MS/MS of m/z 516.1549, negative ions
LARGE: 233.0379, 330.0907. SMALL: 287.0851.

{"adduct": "[M-H]-", "neutral_mass": "517.1631", "candidate_formulas": "C23H27N5O7S (-1.8 ppm), C19H30ClF2N3O9 (-3.3 ppm), C16H33F2NO13S (-3.7 ppm), C13H30F3N7O7S2 (+4.2 ppm); 212 CHNOPSFCl formulas within 5 ppm", "formula": "C23H27N5O7S", "fragments": "330.0907 C16H16N3O3S-; 233.0379 C11H9N2O2S-", "class": "Amino acids, peptides, and analogues", "name": "piperacillin", "smiles": "CCN1CCN(C(=O)NC(C(=O)NC2C(=O)N3C2SC(C)(C)C3C(=O)O)c2ccccc2)C(=O)C1=O", "instrument": "Orbitrap ID-X", "collision_energy": "NCE 15%"}
